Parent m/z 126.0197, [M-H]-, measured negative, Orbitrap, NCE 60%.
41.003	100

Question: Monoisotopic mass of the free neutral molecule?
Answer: 127.0269
Question: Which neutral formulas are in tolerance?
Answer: C5H5NO3 (+0.3 ppm), C3H7F2NS (+2.0 ppm)
Question: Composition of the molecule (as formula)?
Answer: C5H5NO3
Question: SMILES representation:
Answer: Cc1nocc1C(=O)O
